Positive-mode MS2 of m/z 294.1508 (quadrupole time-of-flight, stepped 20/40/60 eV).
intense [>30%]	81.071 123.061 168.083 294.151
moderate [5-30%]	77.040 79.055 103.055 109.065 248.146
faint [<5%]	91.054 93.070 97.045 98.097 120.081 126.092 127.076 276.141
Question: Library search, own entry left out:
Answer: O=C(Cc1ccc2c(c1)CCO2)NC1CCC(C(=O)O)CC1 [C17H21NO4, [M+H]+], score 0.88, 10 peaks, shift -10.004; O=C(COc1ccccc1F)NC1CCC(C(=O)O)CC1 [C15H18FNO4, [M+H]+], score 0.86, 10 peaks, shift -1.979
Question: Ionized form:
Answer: [M+H]+
Question: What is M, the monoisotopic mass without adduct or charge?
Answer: 293.1427
Question: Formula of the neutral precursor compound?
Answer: C16H20FNO3
Question: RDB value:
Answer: 7
Question: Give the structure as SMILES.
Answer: O=C(O)C1CCC(NC(=O)Cc2cc(C)ccc2F)CC1
